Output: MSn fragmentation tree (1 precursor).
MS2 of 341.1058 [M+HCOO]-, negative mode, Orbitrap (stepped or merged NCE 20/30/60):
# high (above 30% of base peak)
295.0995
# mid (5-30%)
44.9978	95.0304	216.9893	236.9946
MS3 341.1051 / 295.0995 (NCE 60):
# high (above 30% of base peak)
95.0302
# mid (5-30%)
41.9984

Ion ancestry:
C17H14FN4O3-, minus CH2O2 gives C16H12FN4O-
formula	C16H13FN4O
smiles	Cn1cnc(-c2cccc(NC(=O)c3ccc(F)cc3)c2)n1
